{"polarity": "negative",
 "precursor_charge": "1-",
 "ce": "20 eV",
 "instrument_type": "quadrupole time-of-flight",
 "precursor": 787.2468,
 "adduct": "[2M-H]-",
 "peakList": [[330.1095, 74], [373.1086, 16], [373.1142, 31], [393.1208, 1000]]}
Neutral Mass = 394.1275
Formula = C18H20F2N4O2S
